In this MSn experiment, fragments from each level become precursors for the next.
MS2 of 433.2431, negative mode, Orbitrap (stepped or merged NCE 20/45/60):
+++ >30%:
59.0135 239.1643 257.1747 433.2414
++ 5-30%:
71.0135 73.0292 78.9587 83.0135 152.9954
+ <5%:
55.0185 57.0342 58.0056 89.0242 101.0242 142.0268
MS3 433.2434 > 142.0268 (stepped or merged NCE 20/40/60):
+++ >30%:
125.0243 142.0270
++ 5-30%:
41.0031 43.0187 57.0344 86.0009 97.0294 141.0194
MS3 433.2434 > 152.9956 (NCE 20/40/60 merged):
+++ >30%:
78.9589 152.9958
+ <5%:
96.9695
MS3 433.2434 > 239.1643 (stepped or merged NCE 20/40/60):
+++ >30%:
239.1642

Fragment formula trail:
C21H37O9- -(C15H31O5)-> C6H6O4-
C21H37O9- -(C7H14O6)-> C14H23O3-
1. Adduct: [M-H]-
2. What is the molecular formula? C21H38O9
3. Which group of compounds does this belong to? Fatty acyl glycosides
4. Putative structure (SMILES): COCC1OC(OC(CCCCCC(C)=O)CCCCCC(=O)O)C(O)C(O)C1O
5. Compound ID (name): 13-oxo-7-[3,4,5-trihydroxy-6-(methoxymethyl)oxan-2-yl]oxytetradecanoic acid
